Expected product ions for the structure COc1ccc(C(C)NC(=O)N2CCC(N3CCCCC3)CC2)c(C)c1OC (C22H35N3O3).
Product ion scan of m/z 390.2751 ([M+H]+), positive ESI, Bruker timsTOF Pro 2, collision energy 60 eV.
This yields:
179.1072 100 C11H15O2+
164.0837 72
149.0604 55 C9H9O2+
167.1186 42 C9H15N2O+
148.0887 30 C8H10N3+
91.0552 26 C7H7+
147.0808 25 C10H11O+
121.0654 22 C8H9O+
